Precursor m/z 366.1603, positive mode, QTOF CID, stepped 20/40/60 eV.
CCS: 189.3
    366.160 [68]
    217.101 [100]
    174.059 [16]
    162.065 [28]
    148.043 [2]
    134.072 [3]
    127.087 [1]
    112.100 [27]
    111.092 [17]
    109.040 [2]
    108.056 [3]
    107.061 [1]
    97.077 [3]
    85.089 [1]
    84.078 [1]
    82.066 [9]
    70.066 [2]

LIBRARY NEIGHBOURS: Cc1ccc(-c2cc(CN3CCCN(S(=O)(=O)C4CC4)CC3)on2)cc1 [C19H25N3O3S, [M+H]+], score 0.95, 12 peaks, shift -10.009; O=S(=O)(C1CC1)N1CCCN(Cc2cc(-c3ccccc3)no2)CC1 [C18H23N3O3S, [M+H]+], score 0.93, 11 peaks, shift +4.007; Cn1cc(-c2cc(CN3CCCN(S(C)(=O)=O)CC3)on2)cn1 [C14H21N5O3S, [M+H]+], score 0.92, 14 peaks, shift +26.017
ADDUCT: [M+H]+
CANDIDATE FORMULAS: C11H26F2N3O6P (+0.8 ppm), C16H23N5O3S (+2.4 ppm), C14H25F2N5S2 (+3.0 ppm), C15H25ClFN3O4 (+3.5 ppm); 69 CHNOPSFCl formulas within 10 ppm
FORMULA: C16H23N5O3S
FRAGMENTS: 217.101 C9H17N2O2S+; 174.059 C7H12NO2S+; 162.065 C8H8N3O+; 112.100 C6H12N2+; 111.092 C6H11N2+
SMILES: C1CC1S(=O)(=O)N1CCCN(Cc2cc(-c3cnn(C)c3)no2)CC1
